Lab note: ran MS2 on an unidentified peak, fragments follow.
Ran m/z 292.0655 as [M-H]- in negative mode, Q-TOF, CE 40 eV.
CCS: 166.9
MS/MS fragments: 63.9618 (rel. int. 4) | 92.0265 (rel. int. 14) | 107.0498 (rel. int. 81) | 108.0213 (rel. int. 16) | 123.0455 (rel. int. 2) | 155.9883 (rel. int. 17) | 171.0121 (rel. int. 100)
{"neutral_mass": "293.0722", "precursor_ion": "C14H14NO4S-", "fragments": "171.0121 C7H7O3S-; 155.9883 C6H4O3S-; 107.0498 C7H7O-; 92.0265 C6H4O-; 63.9618 O2S-", "formula": "C14H15NO4S", "rdbe": "8", "groups": "phenol, methoxy, aniline nitrogen, sulfonamide, benzene ring", "smiles": "COc1ccc(S(=O)(=O)Nc2ccc(C)cc2O)cc1"}
